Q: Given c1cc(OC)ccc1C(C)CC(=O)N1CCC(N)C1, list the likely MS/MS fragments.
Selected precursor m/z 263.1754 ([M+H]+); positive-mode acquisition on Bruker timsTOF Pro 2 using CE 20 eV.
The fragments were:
87.092 [100] = C4H11N2+, 263.176 [90] = C15H23N2O2+, 135.081 [87] = C9H11O+, 70.065 [16] = C4H8N+.
CCS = 162.8
